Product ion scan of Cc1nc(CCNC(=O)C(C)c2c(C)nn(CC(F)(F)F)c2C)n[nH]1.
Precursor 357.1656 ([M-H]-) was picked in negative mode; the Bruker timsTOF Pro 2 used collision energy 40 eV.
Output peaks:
| mass/charge | RelativeIntensity |
| --- | --- |
| 96.0576 | 0.465 |
| 125.0834 | 1.000 |
| 243.1249 | 0.032 |
| 256.1211 | 0.030 |
| 297.1484 | 0.214 |
| 317.1549 | 0.058 |
